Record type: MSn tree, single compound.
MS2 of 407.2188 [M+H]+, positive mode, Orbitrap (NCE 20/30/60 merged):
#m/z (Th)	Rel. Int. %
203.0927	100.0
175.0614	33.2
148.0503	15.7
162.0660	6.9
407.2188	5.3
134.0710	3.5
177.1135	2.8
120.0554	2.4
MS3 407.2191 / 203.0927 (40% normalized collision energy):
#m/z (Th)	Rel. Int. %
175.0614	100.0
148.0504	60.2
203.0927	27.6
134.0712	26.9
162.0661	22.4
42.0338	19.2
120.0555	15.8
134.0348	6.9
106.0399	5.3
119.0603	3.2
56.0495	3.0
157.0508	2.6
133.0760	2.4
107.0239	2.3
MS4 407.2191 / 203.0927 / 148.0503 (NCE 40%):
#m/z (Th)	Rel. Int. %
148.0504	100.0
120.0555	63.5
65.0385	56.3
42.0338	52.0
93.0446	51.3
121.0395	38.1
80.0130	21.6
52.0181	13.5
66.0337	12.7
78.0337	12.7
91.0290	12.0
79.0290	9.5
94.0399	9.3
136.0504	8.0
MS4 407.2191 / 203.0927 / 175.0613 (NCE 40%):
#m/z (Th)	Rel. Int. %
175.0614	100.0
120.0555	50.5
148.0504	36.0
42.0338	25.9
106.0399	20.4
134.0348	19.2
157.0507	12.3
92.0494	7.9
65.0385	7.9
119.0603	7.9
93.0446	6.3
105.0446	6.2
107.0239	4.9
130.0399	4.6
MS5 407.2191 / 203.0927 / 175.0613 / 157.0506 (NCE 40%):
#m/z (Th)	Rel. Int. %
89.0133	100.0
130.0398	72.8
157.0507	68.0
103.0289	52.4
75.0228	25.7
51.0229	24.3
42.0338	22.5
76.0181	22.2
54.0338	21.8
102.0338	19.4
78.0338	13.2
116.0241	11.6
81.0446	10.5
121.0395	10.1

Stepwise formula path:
C22H27N6O2+, minus C12H16N2O gives C10H11N4O+, minus C3H5N gives C7H6N3O+
C22H27N6O2+, minus C12H16N2O gives C10H11N4O+, minus C2H4 gives C8H7N4O+, minus H2O gives C8H5N4+
Deduce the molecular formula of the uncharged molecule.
C22H26N6O2
Resolved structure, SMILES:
CCn1cc(-c2nn(C)cc2C(=O)NC2CCCN(c3ccc(C)cc3)C2=O)cn1
